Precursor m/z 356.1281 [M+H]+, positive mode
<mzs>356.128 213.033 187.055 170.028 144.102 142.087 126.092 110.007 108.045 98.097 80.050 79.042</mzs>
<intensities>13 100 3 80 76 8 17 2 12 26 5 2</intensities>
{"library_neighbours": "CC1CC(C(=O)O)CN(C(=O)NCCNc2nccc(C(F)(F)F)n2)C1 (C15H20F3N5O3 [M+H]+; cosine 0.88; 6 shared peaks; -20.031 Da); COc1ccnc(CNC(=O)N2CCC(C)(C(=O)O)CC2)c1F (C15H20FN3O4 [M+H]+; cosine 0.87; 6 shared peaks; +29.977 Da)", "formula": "C15H21N3O5S", "fragments": "213.033 C8H9N2O3S+, 170.028 C7H8NO2S+, 144.102 C7H14NO2+, 126.092 C7H12NO+, 98.097 C6H12N+", "smiles": "CC1CCN(C(=O)NCc2ncccc2S(C)(=O)=O)CC1C(=O)O", "instrument": "Bruker timsTOF Pro 2", "collision_energy": "stepped 20/40/60 eV", "ccs": "177.0"}
